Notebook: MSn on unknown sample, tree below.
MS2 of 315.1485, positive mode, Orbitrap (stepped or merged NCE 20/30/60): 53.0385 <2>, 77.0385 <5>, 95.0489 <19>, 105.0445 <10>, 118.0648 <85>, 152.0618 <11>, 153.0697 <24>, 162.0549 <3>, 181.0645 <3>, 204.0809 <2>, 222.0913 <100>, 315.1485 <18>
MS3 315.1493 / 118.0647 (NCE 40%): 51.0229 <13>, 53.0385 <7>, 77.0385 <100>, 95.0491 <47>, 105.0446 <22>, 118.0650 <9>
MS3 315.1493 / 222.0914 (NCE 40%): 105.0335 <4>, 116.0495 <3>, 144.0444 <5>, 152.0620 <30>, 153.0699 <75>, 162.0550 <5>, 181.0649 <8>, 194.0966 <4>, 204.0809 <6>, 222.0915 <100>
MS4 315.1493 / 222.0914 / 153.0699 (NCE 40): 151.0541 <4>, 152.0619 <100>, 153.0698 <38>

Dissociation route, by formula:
C21H19N2O+, minus C13H11NO gives C8H8N+
C21H19N2O+, minus C6H7N gives C15H12NO+, minus C3H3NO gives C12H9+
ADDUCT: [M+H]+
FORMULA: C21H18N2O
SMILES: CC1=Nc2ccccc2C(O)(c2ccccc2)N1c1ccccc1
